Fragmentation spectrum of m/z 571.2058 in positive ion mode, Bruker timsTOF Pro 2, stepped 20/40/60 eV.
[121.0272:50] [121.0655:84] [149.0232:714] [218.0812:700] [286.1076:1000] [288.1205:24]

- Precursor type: [2M+H]+
- Theoretical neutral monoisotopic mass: 285.1001
- What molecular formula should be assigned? C16H15NO4
- Groups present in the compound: carboxylic acid; amide; benzene ring; pyrrolidine; furan
- Tentative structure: O=C(O)c1ccc(C(=O)N2CCCC2c2ccco2)cc1
